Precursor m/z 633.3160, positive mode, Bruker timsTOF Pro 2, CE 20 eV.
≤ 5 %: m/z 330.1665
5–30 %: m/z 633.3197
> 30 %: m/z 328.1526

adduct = [2M+Na]+
formula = C17H23NO4
fragments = 328.1526 C17H23NNaO4+
